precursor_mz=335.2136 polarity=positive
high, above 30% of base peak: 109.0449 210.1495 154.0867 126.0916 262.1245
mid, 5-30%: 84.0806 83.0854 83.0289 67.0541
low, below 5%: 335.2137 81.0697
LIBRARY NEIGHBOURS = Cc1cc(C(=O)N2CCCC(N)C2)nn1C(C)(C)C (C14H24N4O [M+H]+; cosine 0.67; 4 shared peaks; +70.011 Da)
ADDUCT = [M+H]+
CANDIDATE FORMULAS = C20H31O2P (+0.5 ppm), C19H27FN2O2 (+2.0 ppm), C18H32ClFO2 (-3.5 ppm), C19H30N2OS (-4.7 ppm), C22H26N2O (+5.4 ppm); 20 CHNOPSFCl formulas within 10 ppm
FORMULA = C19H27FN2O2
DIAGNOSTIC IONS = 109.0449 = fluorobenzyl
SMILES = C1(CC(=O)NC(C)(C)C)(C(=O)NCc2ccc(F)cc2)CCCC1
INSTRUMENT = Bruker timsTOF Pro 2
COLLISION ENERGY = stepped 20/40/60 eV
CCS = 187.6
